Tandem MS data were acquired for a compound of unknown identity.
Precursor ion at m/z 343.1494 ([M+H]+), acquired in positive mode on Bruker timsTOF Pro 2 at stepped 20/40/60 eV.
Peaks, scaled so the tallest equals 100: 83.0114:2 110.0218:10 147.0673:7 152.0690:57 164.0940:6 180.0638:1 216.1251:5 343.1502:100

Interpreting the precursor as [M+H]+ gives M = 343.1494 - 1.0073, i.e. 342.1421 Da.
Formula: C14H17F3N6O, +1.5 ppm, RDBE 8 (one of 63 candidates at 10 ppm).
Key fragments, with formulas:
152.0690 C6H9F3N+, loss of C8H9N5O
110.0218 C3H3F3N+, loss of C11H15N5O
Match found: C14H17F3N6O / Cc1nc(NC2CCCN(CC(F)(F)F)C2=O)c2cnn(C)c2n1
